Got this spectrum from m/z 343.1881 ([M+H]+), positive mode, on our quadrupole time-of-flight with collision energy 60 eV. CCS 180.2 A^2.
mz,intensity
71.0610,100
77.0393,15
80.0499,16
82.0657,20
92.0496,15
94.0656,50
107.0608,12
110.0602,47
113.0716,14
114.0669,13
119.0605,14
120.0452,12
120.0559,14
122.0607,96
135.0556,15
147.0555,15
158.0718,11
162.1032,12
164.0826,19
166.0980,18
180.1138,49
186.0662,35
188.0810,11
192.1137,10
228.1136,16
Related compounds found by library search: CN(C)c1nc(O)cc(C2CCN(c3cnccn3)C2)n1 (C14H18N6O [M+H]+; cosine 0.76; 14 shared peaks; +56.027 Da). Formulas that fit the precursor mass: C14H31O7P (+0.2 ppm), C17H22N6O2 (+1.2 ppm), C19H28F2OS (-6.0 ppm), C15H21F3N6 (+8.3 ppm), C14H26N6O2S (-8.7 ppm); 44 CHNOPSFCl formulas within 10 ppm. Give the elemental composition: C17H22N6O2. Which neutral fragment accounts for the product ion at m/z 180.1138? C8H9N3O. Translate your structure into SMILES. c1(=O)c(N2CCC(c3cc(O)nc(N(C)C)n3)C2)nccn1C1CC1.
